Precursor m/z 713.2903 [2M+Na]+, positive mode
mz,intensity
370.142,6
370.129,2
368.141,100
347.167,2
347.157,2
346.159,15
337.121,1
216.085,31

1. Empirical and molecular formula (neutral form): C18H23N3O2S
2. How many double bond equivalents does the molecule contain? 9
3. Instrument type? Bruker timsTOF Pro 2
4. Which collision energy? 20/40/60 eV combined
5. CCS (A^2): 259.6
